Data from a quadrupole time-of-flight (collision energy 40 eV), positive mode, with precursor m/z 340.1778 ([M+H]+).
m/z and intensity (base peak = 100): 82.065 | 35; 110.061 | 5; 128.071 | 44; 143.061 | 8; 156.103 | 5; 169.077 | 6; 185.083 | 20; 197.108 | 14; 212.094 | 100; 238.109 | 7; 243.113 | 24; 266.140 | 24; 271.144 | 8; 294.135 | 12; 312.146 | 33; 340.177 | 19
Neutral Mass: 339.1695
Precursor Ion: C18H22N5O2+
Fragments: 312.146 C16H18N5O2+, 294.135 C16H16N5O+, 266.140 C15H16N5+, 238.109 C13H12N5+, 212.094 C11H10N5+, 185.083 C10H9N4+, 128.071 C6H10NO2+, 82.065 C5H8N+
Neutral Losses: C2H4 (ethylene) to 312.146; C2H6O (ethanol) to 294.135; C3H6O2 (C3H6O2 (methyl acetate or propionic acid)) to 266.140
Formula: C18H21N5O2
Rdbe: 11
Groups: ester, aniline nitrogen, benzene ring, piperidine
Smiles: CCOC(=O)C1CCN(c2nn3c(C)nnc3c3ccccc23)CC1
Name: ethyl 1-{3-methyl-[1,2,4]triazolo[3,4-a]phthalazin-6-yl}piperidine-4-carboxylate
